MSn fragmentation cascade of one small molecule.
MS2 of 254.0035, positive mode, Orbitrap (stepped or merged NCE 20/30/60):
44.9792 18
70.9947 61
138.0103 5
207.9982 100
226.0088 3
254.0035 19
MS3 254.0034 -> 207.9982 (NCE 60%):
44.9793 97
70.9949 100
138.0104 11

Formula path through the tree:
C11H9ClNO2S+ -(CH2O2)-> C10H7ClNS+
1. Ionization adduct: [M+H]+
2. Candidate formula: C11H8ClNO2S
3. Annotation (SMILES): O=C(O)Cc1csc(-c2cccc(Cl)c2)n1
